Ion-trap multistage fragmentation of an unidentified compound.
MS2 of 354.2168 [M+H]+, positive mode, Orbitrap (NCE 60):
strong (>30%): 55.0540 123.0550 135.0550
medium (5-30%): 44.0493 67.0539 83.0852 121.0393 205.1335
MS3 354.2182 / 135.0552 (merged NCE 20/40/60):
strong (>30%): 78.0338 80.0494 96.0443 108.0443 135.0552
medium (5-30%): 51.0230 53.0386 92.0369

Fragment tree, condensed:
C21H28N3O2+, minus C14H21NO gives C7H7N2O+
{"formula": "C21H27N3O2", "smiles": "CCC(CC)(CO)CNc1ncccc1C(=O)N1CCc2ccccc21"}
